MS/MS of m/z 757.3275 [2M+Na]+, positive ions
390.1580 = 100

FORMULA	C24H21N3O
FRAGMENTS	390.1580 C24H21N3NaO+
INSTRUMENT	Bruker timsTOF Pro 2
COLLISION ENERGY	20 eV
CCS	269.2
